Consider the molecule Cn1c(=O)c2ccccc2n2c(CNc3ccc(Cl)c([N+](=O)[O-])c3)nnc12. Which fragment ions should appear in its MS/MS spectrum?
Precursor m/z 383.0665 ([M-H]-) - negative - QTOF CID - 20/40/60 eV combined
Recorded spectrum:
strong (>30%): 199.0626
medium (5-30%): 142.0410 184.0400 383.0667
weak (<5%): 117.0463 145.0406 156.0445 156.0567
Collision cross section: 186.5
